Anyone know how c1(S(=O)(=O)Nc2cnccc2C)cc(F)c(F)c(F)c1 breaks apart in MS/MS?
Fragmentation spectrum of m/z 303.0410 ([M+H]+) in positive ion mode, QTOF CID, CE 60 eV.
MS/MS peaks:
79.042 16
80.050 98
93.045 5 C5H5N2+
107.061 55
108.069 100 C6H8N2+
CCS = 162.8
